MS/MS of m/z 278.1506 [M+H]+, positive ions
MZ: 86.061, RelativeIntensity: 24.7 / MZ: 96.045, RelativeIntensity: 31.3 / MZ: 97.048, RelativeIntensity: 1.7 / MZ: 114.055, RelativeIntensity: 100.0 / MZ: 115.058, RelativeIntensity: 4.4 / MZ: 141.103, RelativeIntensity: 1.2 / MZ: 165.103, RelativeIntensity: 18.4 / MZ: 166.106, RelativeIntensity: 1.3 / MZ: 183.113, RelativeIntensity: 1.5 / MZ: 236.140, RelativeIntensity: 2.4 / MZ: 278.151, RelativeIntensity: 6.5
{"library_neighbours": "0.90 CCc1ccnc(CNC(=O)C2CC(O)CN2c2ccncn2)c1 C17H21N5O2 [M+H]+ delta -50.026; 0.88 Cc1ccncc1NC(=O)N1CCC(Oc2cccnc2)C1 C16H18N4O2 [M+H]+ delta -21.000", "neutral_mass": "277.1426", "formula": "C14H19N3O3", "smiles": "CC(=O)N(C)CC(=O)N1CCC(Oc2ccncc2)C1", "name": "N-methyl-N-{2-oxo-2-[(3R)-3-(pyridin-4-yloxy)pyrrolidin-1-yl]ethyl}acetamide", "instrument": "Bruker timsTOF Pro 2", "collision_energy": "20 eV"}
